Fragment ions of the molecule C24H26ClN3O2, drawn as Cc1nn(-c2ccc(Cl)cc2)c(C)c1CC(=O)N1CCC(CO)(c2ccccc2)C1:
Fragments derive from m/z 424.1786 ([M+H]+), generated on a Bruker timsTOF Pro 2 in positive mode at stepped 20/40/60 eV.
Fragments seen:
       peak         m/z  intensidad  asignación
          1      91.055           3       C7H7+
          2     160.113           4    C11H14N+
          3     178.043           8
          4     178.124           5   C11H16NO+
          5     219.069          76 C12H12ClN2+
          6     247.065           4 C13H12ClN2O+
          7     276.091           4 C14H15ClN3O+
          8     424.180         100 C24H27ClN3O2+
